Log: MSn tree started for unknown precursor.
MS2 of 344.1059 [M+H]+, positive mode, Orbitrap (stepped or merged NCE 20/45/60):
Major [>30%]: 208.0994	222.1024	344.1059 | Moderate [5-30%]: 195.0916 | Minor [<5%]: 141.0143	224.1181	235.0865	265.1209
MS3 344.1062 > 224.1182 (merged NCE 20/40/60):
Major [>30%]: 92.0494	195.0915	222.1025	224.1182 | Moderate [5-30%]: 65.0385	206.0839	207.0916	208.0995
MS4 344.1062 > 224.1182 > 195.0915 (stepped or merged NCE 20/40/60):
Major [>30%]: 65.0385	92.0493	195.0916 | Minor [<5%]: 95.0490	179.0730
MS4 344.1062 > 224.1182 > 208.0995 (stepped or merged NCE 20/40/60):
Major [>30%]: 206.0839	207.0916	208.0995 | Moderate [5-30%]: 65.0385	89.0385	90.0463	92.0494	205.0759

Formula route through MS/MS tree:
C17H18N3O3S+ -(C3H4O3S)-> C14H14N3+ -(CH3N)-> C13H11N2+
C17H18N3O3S+ -(C3H4O3S)-> C14H14N3+ -(H2N)-> C14H12N2+
FORMULA	C17H17N3O3S
SMILES	CS(=O)(=O)CC(=O)NCc1ccc(-n2cnc3ccccc32)cc1
